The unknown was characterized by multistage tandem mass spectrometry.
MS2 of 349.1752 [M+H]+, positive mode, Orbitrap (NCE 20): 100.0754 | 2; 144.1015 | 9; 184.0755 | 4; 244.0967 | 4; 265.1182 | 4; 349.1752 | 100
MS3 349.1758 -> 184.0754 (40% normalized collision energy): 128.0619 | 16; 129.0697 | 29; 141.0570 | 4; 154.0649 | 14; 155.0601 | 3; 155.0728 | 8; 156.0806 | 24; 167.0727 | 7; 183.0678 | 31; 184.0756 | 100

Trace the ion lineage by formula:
C18H25N2O5+ -(C6H15NO4)-> C12H10NO+
Question: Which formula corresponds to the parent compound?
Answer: C18H24N2O5
Question: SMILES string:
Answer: COC(=O)Cc1c[nH]c2ccc(OCC(O)CN3CCOCC3)cc12
